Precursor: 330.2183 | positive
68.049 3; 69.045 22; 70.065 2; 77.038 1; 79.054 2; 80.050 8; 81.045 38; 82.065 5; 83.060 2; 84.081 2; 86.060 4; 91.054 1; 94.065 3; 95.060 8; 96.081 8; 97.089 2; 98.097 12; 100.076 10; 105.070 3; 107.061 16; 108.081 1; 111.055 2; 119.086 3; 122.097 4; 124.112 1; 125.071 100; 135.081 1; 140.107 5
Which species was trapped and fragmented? [M+H]+. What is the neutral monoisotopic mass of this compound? 329.2103. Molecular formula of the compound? C19H27N3O2. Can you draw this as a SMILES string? Cc1ccc(C)c(OC2CCN(CC(O)Cn3cccn3)CC2)c1. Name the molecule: 1-[4-(2,5-dimethylphenoxy)piperidin-1-yl]-3-(1H-pyrazol-1-yl)propan-2-ol. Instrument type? Bruker timsTOF Pro 2. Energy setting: 60 eV. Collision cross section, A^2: 183.5.
